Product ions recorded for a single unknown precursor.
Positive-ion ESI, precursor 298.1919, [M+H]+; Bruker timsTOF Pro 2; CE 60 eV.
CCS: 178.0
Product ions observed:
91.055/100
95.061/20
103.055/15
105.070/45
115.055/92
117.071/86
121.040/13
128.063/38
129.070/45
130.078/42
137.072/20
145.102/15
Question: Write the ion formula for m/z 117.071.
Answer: C9H9+
Question: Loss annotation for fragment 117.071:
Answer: C9H15N3O
Question: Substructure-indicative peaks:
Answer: 91.055 = benzyl/tropylium
Question: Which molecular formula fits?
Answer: C18H23N3O
Question: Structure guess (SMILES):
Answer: CC(C)c1[nH]ncc1C(=O)NCC1CCCc2ccccc21
